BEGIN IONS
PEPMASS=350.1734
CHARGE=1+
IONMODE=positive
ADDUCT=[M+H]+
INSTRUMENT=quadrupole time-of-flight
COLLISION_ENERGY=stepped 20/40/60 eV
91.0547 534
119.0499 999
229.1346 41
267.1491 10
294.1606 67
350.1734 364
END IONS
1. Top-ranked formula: C18H19N7O
2. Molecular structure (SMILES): Cc1ccccc1C(=O)N1CC2CC(Nc3ccc4nnnn4n3)C2C1
